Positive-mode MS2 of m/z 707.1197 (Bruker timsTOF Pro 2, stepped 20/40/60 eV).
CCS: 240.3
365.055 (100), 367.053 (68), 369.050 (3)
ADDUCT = [2M+Na]+
NEUTRAL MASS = 342.0650
FORMULA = C14H16Cl2N4O2
